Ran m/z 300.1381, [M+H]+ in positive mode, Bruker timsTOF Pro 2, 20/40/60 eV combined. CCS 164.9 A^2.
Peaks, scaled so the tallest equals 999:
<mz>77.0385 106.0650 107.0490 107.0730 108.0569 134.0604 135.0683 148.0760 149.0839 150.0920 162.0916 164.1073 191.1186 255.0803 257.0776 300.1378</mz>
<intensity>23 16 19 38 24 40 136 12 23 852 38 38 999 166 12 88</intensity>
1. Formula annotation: C13H21N3O3S
2. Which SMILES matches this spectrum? COc1cccc(N2CCN(S(=O)(=O)N(C)C)CC2)c1
